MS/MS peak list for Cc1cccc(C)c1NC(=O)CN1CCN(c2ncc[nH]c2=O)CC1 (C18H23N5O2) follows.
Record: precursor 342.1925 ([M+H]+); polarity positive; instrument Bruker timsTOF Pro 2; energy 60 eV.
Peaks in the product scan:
69.046 -- 13
82.066 -- 13
83.061 -- 23
93.045 -- 10
95.025 -- 10
97.041 -- 11
105.070 -- 8
111.056 -- 66
112.054 -- 10
121.041 -- 7
123.056 -- 7
134.097 -- 14
136.051 -- 11
138.067 -- 100
150.066 -- 9
164.082 -- 89
Collision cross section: 188.3
